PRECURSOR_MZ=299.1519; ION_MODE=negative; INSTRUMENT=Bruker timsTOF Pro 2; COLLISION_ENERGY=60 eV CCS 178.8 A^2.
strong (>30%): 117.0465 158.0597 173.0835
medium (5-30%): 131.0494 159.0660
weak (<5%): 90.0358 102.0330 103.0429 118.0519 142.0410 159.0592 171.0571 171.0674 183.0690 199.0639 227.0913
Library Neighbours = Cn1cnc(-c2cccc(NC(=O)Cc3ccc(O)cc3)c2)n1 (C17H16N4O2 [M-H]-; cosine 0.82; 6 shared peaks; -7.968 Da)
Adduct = [M-H]-
Neutral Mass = 300.1586
Candidate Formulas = C16H20N4O2 (+1.8 ppm), C11H20F4N4O (+6.2 ppm), C9H17FN10O (+7.0 ppm), C9H25FN6S2 (+8.5 ppm); 26 CHNOPSFCl formulas within 10 ppm
Formula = C16H20N4O2
Smiles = CC(OCC1CC1)C(=O)Nc1cccc(-c2nncn2C)c1
